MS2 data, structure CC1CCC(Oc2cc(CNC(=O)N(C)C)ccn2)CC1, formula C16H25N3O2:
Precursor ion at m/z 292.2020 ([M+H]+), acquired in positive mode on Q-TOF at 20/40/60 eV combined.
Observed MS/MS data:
# TALL
151.0512 [C7H7N2O2+] / 196.1096 [C9H14N3O2+]
# MEDIUM
133.0406 [C7H5N2O+]
# SHORT
72.0455 [C3H6NO+] / 90.0348 [C6H4N+] / 105.0455 [C6H5N2+] / 109.0530 [C6H7NO+]
